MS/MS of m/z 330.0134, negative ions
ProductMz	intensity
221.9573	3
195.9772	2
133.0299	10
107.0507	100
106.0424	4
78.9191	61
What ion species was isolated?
[M-H]-
So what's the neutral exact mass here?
331.0208
Give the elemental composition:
C16H14BrNO2
Major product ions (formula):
133.0299 C8H5O2-, 107.0507 C7H7O-, 78.9191 Br-
Class-specific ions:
78.9191 = bromide
Structure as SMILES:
O=C(Cc1cccc(O)c1)N1CCc2cc(Br)ccc21
Instrument:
Bruker timsTOF Pro 2
CE:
40 eV
CCS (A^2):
174.8
